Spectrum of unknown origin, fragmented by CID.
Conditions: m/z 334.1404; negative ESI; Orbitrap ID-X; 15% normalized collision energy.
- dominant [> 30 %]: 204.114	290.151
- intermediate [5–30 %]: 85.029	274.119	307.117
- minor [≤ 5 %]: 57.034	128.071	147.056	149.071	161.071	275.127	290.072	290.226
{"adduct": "[M-H]-", "formula": "C16H21N3O5", "rdbe": "8", "smiles": "N1(C(=O)C(C)(OC)C(=O)O)CCN(c2ccc(C(N)=O)cc2)CC1"}
